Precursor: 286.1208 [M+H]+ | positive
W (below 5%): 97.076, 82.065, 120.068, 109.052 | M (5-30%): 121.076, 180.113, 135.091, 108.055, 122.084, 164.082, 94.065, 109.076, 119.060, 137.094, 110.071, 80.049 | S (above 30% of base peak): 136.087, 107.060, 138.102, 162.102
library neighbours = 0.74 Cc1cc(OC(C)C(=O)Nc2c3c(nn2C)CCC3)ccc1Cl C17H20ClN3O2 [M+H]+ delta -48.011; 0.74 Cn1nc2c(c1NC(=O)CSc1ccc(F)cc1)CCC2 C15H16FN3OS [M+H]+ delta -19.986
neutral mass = 285.1147
candidate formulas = C10H21F2N3S2 (-3.4 ppm), C12H19N3O3S (-4.2 ppm), C9H21Cl2N5O (+4.2 ppm); 15 CHNOPSFCl formulas within 5 ppm
formula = C12H19N3O3S
smiles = C(C)(C)S(=O)(=O)CC(=O)Nc1c2c(nn1C)CCC2
instrument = Orbitrap ID-X
collision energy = NCE 60
